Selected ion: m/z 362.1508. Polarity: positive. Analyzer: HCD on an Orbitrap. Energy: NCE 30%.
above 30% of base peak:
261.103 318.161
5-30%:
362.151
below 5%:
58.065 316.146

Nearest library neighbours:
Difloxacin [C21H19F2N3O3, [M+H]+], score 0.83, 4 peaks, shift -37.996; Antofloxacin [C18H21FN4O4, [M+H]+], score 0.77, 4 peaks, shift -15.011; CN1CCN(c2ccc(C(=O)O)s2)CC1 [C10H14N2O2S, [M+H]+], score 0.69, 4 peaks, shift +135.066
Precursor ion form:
[M+H]+
What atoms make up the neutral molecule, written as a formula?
C18H20FN3O4
What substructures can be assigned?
carboxylic acid; tertiary amine; aniline nitrogen; benzene ring; pyridine; piperazine; aryl fluoride
Compound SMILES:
CC1COc2c(N3CCN(C)CC3)c(F)cc3c(=O)c(C(=O)O)cn1c23
Annotated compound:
Levofloxacin
Anyone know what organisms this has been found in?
Streptomyces hygroscopicus
